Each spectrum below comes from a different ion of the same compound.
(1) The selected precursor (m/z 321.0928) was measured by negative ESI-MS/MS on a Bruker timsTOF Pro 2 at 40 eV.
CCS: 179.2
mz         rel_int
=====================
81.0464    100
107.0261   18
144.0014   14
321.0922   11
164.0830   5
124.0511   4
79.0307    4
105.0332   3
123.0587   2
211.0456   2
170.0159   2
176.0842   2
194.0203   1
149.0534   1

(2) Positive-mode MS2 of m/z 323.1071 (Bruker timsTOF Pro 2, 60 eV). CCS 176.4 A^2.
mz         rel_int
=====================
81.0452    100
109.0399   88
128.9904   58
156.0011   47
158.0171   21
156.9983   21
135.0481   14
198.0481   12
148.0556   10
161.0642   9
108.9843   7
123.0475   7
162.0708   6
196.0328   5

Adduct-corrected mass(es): 322.1001 from 321.0928 as [M-H]-, 322.0998 from 323.1071 as [M+H]+.
Q: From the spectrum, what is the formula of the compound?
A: C15H16ClFN4O
Q: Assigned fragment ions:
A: from the [M-H]- precursor, 164.0830 C8H10N3O-; 144.0014 C6H4ClFN-; 124.0511 C5H6N3O-; 79.0307 C4H3N2-
Q: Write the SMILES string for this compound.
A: c1cc(F)c(Cl)cc1N1CCC(NC(=O)Cc2ncc[nH]2)C1
